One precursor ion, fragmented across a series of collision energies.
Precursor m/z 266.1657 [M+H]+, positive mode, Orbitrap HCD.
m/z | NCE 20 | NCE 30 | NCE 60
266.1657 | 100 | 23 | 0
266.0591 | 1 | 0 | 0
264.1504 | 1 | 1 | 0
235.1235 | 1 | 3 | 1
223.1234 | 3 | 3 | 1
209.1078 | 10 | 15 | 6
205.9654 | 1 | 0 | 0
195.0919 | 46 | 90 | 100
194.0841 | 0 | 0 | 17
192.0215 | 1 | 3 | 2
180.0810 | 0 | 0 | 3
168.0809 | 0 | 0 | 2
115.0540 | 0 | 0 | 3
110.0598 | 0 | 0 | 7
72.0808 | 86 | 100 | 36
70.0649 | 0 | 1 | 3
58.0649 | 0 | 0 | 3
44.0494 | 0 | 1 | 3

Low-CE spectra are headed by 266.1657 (C17H20N3+); high-CE spectra are headed by 195.0919 (C13H11N2+).
Question: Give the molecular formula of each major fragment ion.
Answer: 209.1078 C14H13N2+; 195.0919 C13H11N2+; 194.0841 C13H10N2+; 72.0808 C4H10N+
Question: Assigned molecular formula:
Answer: C17H19N3
Question: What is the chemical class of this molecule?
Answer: Piperazinoazepines
Question: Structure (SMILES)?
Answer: CN1CCN2c3ncccc3Cc3ccccc3C2C1
Question: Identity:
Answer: mirtazapine
